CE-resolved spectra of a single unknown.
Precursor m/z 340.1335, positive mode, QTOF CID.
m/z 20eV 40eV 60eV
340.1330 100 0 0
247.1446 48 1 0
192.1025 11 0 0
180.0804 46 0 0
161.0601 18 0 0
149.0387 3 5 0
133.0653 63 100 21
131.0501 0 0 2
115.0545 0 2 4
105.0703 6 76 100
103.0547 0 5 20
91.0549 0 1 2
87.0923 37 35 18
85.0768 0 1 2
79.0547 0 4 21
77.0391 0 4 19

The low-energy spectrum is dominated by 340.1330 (C15H22N3O4S+), the high-energy spectrum by 105.0703 (C8H9+).
Q: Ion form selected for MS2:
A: [M+H]+
Q: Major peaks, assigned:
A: 247.1446 C14H19N2O2+, 192.1025 C11H14NO2+, 180.0804 C5H14N3O2S+, 161.0601 C10H9O2+, 133.0653 C9H9O+, 105.0703 C8H9+, 103.0547 C8H7+, 87.0923 C4H11N2+
Q: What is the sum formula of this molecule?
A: C15H21N3O4S
Q: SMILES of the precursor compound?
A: CNS(=O)(=O)N1CCN(C(=O)C2COc3ccccc3C2)CC1
